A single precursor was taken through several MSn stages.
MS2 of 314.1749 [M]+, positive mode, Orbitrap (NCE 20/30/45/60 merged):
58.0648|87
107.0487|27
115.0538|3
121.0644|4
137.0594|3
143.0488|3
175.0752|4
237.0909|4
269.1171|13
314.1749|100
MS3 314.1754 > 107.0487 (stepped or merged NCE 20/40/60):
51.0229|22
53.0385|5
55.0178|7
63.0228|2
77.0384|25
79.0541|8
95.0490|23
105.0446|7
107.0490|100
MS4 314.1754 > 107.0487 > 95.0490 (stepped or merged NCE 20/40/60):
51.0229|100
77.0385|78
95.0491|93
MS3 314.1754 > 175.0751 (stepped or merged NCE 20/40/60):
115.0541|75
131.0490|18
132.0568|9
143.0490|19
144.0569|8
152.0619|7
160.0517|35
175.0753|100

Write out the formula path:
C19H24NO3+ -(C12H17NO2)-> C7H7O+ -(C)-> C6H7O+
C19H24NO3+ -(C8H13NO)-> C11H11O2+
- Predicted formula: C19H24NO3+
- Predicted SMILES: COc1cc2c(cc1O)CC[N+](C)(C)C2Cc1ccc(O)cc1
- Chemical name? Lotusine
- In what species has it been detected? Nelumbo nucifera, Magnolia officinalis
